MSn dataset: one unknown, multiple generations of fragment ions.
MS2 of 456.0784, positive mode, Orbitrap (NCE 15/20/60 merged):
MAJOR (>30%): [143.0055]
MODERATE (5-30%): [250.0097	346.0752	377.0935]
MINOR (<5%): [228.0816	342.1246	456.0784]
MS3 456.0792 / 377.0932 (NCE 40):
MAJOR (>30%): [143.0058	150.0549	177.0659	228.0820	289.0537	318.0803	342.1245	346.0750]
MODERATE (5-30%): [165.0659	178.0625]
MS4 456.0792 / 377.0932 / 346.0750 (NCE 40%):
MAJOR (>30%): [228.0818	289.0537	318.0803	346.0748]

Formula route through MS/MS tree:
C19H20ClFN3O5S+, minus CH3O2S gives C18H17ClFN3O3+, minus CH3O gives C17H14ClFN3O2+
Q: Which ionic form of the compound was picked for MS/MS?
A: [M+H]+
Q: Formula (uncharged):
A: C19H19ClFN3O5S
Q: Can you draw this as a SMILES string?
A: c1(CN(Cc2nc(-c3cc(OC)ccc3OC)no2)S(C)(=O)=O)c(F)cccc1Cl
